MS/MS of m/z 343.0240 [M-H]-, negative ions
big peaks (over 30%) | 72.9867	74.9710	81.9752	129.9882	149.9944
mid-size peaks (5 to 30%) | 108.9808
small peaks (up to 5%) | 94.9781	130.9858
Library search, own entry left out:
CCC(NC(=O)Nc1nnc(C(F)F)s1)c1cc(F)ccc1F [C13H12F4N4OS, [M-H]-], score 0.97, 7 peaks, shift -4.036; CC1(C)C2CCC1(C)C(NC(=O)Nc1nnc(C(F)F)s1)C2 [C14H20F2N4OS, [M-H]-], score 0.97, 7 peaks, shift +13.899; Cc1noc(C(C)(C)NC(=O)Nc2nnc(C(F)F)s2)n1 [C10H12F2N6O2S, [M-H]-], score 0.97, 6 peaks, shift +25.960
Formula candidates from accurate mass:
C13H11ClF2N4OS (+0.8 ppm), C13H10F6O2S (+2.1 ppm), C11H7F3N6O2S (+2.8 ppm); 142 CHNOPSFCl formulas within 10 ppm
Assigned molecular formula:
C13H11ClF2N4OS
SMILES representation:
O=C(Nc1nnc(C(F)F)s1)NC1CCc2cc(Cl)ccc21
Identity:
1-(5-chloro-2,3-dihydro-1H-inden-1-yl)-3-[5-(difluoromethyl)-1,3,4-thiadiazol-2-yl]urea
Instrument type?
Bruker timsTOF Pro 2
Collision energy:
60 eV
CCS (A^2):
178.4
